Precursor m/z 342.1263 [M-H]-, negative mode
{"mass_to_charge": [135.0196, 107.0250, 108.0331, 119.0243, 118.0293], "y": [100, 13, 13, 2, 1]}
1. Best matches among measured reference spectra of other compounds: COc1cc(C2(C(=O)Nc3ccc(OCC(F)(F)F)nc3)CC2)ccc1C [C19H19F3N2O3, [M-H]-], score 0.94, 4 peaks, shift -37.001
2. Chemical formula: C18H18FN3O3
3. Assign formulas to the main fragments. 135.0196 C6H3N2O2-; 108.0331 C5H4N2O-; 107.0250 C5H3N2O-
4. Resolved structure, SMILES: CN1CC(C(=O)Nc2ccc(=O)n(Cc3cccc(F)c3)c2)CC1=O
5. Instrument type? Bruker timsTOF Pro 2
6. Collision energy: 60 eV
7. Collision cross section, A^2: 189.2
